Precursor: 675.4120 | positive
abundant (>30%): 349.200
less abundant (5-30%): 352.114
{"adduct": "[2M+Na]+", "formula": "C19H26N4O", "precursor_ion": "C38H52N8NaO2+", "instrument": "Bruker timsTOF Pro 2", "collision_energy": "20 eV", "ccs": "249.8"}
